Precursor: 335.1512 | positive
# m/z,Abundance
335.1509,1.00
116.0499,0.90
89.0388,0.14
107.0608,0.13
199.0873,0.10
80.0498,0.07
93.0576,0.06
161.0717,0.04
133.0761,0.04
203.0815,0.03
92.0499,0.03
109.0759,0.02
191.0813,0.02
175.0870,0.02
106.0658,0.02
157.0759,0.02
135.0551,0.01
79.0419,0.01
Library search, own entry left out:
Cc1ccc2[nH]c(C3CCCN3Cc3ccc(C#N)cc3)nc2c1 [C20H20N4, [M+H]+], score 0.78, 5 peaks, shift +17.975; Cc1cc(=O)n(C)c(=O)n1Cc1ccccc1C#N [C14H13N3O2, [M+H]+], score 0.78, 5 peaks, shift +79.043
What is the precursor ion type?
[M+H]+
What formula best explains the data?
C19H18N4O2
Structure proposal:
N#Cc1cccc(CN2C(=O)CCC2C(=O)NCc2ccncc2)c1
Instrument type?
Bruker timsTOF Pro 2
Which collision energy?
stepped 20/40/60 eV
Collision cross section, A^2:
177.2
